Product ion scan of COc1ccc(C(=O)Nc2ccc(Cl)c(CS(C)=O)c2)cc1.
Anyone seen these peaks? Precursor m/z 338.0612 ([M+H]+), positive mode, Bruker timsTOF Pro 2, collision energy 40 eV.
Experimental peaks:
30-100% | 135.045 [C8H7O2+] 166.006 [C8H5ClNO+]
5-30% | 238.087 [C15H12NO2+] 239.094 [C15H13NO2+] 273.056 [C15H13O3S+]
0-5% | 77.039 [C6H5+] 107.050 [C7H7O+] 274.064 [C15H13ClNO2+]
